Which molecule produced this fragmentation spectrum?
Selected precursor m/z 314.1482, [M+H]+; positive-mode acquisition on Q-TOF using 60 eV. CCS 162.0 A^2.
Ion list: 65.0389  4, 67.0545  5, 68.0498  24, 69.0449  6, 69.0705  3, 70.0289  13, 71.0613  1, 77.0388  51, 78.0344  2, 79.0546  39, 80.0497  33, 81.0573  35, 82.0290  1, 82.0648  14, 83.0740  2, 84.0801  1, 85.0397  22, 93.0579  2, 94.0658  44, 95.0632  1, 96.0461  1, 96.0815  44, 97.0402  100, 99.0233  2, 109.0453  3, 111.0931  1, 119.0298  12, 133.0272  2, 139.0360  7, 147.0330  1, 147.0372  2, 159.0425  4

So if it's [M+H]+, the molecule itself is 314.1482 - 1.0073 = 313.1409 Da.
Elemental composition C15H18F3N3O (+2.3 ppm, RDBE 7), picked from 34 formulas within 10 ppm.
Diagnostic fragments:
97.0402 C4H5N2O+, loss of C11H14F3N
96.0815 C6H10N+, loss of C9H9F3N2O
85.0397 C3H5N2O+, loss of C12H14F3N
82.0648 C5H8N+, loss of C10H11F3N2O
81.0573 C5H7N+, loss of C10H12F3N2O
80.0497 C5H6N+, loss of C10H13F3N2O
79.0546 C6H7+, loss of C9H12F3N3O
77.0388 C6H5+, loss of C9H14F3N3O; phenyl
68.0498 C4H6N+, loss of C11H13F3N2O
Structural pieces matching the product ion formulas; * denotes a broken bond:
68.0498 *C1CCC1(*)N
Structure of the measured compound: rac-(1R,5S)-1-amino-N-[2-(3,4,5-trifluorophenyl)ethyl]-3-azabicyclo[3.2.0]heptane-3-carboxamide, C15H18F3N3O, c1(F)cc(CCNC(=O)N2CC3CCC3(N)C2)cc(F)c1F.
